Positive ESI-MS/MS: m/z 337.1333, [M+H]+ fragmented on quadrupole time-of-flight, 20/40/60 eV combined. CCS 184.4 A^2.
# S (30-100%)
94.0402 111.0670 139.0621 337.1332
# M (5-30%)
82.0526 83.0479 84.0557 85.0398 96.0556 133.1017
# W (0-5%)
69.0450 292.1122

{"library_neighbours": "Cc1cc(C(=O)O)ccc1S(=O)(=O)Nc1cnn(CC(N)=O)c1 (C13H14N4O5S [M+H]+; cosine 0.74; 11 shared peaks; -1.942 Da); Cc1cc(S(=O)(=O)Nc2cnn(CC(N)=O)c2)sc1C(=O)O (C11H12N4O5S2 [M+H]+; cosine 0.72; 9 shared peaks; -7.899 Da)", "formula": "C15H20N4O3S", "rdbe": "8", "smiles": "Cc1cc(C)c(C)c(S(=O)(=O)Nc2cnn(CC(N)=O)c2)c1C"}
